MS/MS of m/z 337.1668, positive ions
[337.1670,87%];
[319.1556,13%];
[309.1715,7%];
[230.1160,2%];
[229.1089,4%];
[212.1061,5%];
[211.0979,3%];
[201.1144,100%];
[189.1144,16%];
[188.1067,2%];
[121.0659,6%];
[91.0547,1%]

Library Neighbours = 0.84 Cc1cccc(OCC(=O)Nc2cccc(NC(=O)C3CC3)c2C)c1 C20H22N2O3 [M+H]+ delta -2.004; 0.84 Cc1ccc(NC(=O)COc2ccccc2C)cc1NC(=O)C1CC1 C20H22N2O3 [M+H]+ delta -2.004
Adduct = [M+H]+
Formula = C19H20N4O2
Smiles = CCc1n[nH]c(-c2ccccc2NC(=O)COc2ccc(C)cc2)n1
Instrument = Bruker timsTOF Pro 2
Collision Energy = 20 eV
Ccs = 184.7
